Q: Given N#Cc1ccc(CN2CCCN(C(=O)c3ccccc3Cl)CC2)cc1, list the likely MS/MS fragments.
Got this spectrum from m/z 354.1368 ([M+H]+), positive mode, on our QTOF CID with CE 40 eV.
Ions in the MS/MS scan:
111.000 11, 116.050 7, 138.995 100, 196.053 3
